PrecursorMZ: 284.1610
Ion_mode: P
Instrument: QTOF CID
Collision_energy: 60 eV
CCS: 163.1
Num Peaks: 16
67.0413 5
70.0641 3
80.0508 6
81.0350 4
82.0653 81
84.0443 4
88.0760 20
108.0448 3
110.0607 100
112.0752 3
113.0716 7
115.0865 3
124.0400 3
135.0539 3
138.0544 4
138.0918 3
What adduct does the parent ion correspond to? [M+H]+. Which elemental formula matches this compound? C13H21N3O4. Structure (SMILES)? COCCN1CC(C(=O)N2CCCNC(=O)C2)CC1=O.
